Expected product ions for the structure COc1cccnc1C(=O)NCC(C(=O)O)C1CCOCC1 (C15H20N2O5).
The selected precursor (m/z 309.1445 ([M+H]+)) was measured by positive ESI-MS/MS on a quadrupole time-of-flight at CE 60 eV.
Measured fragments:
67.055, 3%; 77.039, 6%; 78.035, 100%; 79.055, 2%; 91.055, 4%; 95.050, 17%; 108.045, 11%; 136.040, 3%
CCS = 171.1
